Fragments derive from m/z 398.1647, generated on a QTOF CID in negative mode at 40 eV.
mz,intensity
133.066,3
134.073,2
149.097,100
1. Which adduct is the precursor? [M+HCOO]-
2. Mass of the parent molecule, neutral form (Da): 353.1661
3. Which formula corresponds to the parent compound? C18H27NO4S
4. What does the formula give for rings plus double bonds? 6
5. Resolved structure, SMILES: CC(C)(C)c1cccc(OCCNC(=O)C2CCS(=O)(=O)CC2)c1
